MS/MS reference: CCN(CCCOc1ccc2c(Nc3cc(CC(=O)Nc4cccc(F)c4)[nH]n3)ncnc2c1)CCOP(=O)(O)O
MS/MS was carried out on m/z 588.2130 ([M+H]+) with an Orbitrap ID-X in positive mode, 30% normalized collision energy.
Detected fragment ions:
84.081; 6 | 86.096; 4 | 112.112; 28 | 130.123; 4 | 210.089; 20 |
240.088; 3 | 280.120; 3 | 351.193; 3 | 379.132; 4 | 405.148; 2 |
419.163; 3 | 490.236; 100
